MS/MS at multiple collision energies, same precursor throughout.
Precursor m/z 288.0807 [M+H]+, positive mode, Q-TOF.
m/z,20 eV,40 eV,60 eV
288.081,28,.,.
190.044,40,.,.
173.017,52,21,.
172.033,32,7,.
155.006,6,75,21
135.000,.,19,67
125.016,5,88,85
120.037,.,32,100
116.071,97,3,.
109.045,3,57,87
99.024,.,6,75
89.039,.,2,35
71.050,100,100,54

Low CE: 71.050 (C4H7O+) most intense. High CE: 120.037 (C8H5F+) most intense.
Q: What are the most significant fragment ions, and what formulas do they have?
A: 190.044 C8H10ClFNO+; 173.017 C8H7ClFO+; 172.033 C8H8ClFN+; 155.006 C8H5ClF+; 135.000 C8H4Cl+; 120.037 C8H5F+; 116.071 C5H10NO2+; 109.045 C7H6F+
Q: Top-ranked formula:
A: C13H15ClFNO3
Q: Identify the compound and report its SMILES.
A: O=C(NC(CO)c1cccc(Cl)c1F)C1CCCO1
Q: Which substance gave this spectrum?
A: N-[1-(3-chloro-2-fluorophenyl)-2-hydroxyethyl]oxolane-2-carboxamide
